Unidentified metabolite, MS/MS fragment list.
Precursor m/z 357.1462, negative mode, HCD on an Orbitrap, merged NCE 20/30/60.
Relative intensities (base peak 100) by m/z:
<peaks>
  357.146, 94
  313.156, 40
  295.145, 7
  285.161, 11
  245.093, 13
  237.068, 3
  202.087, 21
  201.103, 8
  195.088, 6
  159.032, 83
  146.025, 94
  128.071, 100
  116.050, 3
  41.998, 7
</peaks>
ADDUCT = [M-H]-
FORMULA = C19H22N2O5
SMILES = C1(=O)c2ccccc2C(=O)N1C(C(=O)N1CCC(C)(C(=O)O)C1)C(C)C
